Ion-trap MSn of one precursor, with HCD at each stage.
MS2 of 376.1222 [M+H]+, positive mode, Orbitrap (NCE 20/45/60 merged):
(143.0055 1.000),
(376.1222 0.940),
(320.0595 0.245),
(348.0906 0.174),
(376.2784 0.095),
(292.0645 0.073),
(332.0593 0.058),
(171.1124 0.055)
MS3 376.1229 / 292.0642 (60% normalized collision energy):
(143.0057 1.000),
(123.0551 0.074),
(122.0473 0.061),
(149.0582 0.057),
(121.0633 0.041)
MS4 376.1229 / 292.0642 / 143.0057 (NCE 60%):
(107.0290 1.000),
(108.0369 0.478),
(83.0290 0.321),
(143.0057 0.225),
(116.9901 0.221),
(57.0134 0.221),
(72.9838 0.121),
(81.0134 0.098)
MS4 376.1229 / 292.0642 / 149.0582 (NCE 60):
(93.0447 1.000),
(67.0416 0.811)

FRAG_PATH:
C19H20ClFN3O2+, minus C5H8O gives C14H12ClFN3O+, minus C7H7N3O gives C7H5ClF+
- Chemical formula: C19H19ClFN3O2
- Give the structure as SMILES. O(CC)c1cc2c(NCc3c(F)cccc3Cl)ncnc2cc1OCC
- Library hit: N-(2-chloro-6-fluorobenzyl)-6,7-diethoxyquinazolin-4-amine
